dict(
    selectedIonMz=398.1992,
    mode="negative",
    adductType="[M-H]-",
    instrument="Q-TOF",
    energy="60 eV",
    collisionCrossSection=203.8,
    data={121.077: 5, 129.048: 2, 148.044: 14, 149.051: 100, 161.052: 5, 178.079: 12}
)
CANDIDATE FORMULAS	C16H27ClFN9 (+0.7 ppm), C21H26FN5O2 (-1.4 ppm), C13H28ClF2N9O (-2.2 ppm), C13H33N7O3S2 (-5.4 ppm), C21H29N5OS (-7.0 ppm); 60 CHNOPSFCl formulas within 10 ppm
FORMULA	C21H26FN5O2
FRAGMENTS	178.079 C9H9FN3-; 161.052 C9H6FN2-; 149.051 C8H6FN2-; 148.044 C8H5FN2-; 121.077 C7H9N2-
SMILES	c1cc2[nH]c(CCNC(=O)C3CCCOC3c3ccnn3C(C)C)nc2cc1F
